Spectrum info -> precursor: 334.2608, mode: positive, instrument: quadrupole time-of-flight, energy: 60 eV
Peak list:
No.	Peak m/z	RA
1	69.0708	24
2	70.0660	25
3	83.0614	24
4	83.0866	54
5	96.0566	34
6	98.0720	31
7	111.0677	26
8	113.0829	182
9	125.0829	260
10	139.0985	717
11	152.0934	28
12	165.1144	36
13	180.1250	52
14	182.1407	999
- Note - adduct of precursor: [M+H]+
- Fragment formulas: 182.1407 C8H16N5+; 180.1250 C8H14N5+; 165.1144 C8H13N4+; 139.0985 C6H11N4+; 125.0829 C5H9N4+; 113.0829 C4H9N4+; 96.0566 C4H6N3+; 83.0866 C6H11+
- Neutral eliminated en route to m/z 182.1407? C10H16O
- Predicted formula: C18H31N5O
- Structure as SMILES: Cc1nnc(N2CCN(C(=O)C3CC(C)CC(C)(C)C3)CC2)n1C
- Exam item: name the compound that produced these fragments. 1-(4,5-dimethyl-4H-1,2,4-triazol-3-yl)-4-(3,3,5-trimethylcyclohexanecarbonyl)piperazine
